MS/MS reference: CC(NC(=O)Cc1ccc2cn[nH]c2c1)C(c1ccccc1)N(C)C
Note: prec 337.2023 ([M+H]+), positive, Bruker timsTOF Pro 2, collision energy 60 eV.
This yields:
(131.0607 100) <C8H7N2+> | (117.0702 70) <C9H9+> | (134.0967 53) <C9H12N+> | (115.0547 52) <C9H7+> | (91.0544 18) <C7H7+> | (77.0387 11) <C6H5+> | (119.0732 9) <C8H9N+> | (104.0499 7) | (103.0546 7) <C8H7+> | (118.0651 2) <C8H8N+> | (102.0468 2) <C8H6+>
Collision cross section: 181.3
